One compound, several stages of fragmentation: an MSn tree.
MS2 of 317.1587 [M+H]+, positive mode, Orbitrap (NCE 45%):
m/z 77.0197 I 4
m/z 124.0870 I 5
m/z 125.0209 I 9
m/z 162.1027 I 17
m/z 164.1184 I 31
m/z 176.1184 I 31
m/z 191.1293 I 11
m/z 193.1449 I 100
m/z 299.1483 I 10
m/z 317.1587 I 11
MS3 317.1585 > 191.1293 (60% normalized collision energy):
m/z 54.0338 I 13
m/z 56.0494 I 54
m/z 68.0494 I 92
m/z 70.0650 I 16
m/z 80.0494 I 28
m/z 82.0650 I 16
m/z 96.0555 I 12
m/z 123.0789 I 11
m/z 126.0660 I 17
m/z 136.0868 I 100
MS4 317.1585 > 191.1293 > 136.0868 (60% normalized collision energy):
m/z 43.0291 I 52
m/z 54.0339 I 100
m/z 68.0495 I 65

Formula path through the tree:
C14H20F3N4O+ -(C4H5F3O)-> C10H15N4+ -(C3H5N)-> C7H10N3+
- Best-fit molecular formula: C14H19F3N4O
- Structure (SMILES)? O=C(CCC(F)(F)F)N1CCCC(c2n[nH]c(C3CC3)n2)C1
